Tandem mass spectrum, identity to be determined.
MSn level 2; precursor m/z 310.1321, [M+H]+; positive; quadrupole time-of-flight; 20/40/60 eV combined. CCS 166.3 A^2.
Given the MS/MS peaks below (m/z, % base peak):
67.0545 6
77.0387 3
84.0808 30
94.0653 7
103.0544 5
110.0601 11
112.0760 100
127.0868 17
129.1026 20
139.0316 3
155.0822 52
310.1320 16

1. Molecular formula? C15H20ClN3O2
2. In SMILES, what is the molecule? NC(=O)C1CCN(C(=O)NCCc2ccccc2Cl)CC1
3. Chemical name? N1-[2-(2-chlorophenyl)ethyl]piperidine-1,4-dicarboxamide
